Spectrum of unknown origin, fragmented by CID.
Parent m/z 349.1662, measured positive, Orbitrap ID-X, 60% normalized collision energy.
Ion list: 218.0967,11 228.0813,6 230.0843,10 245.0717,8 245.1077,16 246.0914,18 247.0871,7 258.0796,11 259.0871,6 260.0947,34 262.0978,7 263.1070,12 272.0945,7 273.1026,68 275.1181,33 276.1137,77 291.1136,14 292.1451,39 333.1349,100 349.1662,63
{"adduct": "[M+H]+", "neutral_mass": "348.1586", "precursor_ion": "C20H21N4O2+", "fragments": "333.1349 C19H17N4O2+; 292.1451 C18H18N3O+; 276.1137 C17H14N3O+; 273.1026 C18H13N2O+; 260.0947 C17H12N2O+", "formula": "C20H20N4O2", "rdbe": "13", "class": "Pyridines and derivatives / Bipyridines and oligopyridines", "groups": "amide; phenol; benzene ring; pyridine", "smiles": "CCc1c(-c2ccc(C(=O)NC)nc2)cnc(N)c1-c1ccc(O)cc1"}
